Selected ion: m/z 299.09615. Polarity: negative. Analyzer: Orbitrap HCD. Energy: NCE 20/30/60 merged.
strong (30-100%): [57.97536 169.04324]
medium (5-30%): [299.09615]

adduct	[M-H]-
neutral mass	300.1045
formula	C15H16N4OS
rdbe	10
smiles	CCCc1cc(=O)nc(SCc2nc3ccccc3[nH]2)[nH]1
